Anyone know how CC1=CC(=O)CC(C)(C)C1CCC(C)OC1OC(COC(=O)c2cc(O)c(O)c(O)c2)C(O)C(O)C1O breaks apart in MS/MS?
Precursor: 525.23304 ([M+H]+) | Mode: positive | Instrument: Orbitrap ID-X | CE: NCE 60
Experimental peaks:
ProductMz   norm. int.
81.03331    81
81.06966    99
95.08542    177
107.08540   103
109.10108   472
119.08557   89
135.11692   280
153.01834   999
